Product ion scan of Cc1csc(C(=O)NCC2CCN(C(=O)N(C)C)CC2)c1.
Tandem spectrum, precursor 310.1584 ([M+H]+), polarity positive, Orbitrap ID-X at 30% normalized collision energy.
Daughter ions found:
72.0443 <7> (C3H6NO+)
98.0963 <5> (C6H12N+)
125.0055 <98> (C6H5OS+)
154.0320 <11> (C7H8NOS+)
265.1004 <100> (C13H17N2O2S+)
